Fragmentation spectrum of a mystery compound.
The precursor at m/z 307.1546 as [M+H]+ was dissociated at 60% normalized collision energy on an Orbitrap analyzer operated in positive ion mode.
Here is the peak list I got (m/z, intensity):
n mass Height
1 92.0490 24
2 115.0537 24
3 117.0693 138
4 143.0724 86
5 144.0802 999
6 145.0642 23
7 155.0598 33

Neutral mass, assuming [M+H]+: 307.1546 - 1.0073 = 306.1473 Da.
14 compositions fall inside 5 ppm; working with C18H18N4O (-2.4 ppm; RDBE 12).
Identify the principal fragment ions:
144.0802 C10H10N+, loss of C8H9N3O
143.0724 C10H9N+, loss of C8H10N3O
Proposed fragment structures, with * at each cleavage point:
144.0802 *CCc1c[nH]c2ccccc12
143.0724 *CCc1c[nH]c2ccccc12
Answer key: 6-Cyclopropyl-N-[2-(1H-indol-3-yl)ethyl]pyrimidine-4-carboxamide (C18H18N4O); SMILES O=C(NCCc1c[nH]c2ccccc12)c1cc(C2CC2)ncn1
